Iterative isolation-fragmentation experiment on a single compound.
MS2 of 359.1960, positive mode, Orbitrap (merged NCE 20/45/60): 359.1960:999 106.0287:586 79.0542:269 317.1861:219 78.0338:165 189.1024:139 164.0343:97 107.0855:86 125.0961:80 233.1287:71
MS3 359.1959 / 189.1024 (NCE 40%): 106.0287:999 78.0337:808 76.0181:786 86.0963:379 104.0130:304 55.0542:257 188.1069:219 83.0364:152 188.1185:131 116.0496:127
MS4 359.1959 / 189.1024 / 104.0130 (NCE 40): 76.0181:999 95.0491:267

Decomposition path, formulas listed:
C20H27N2O4+, minus C9H14O3 gives C11H13N2O+, minus C5H11N gives C6H2NO+
Adduct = [M+H]+
Formula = C20H26N2O4
Smiles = COC(=O)c1ccnc(C(=O)N2CC(C)(C)OC3(CC4CCC3C4)C2)c1
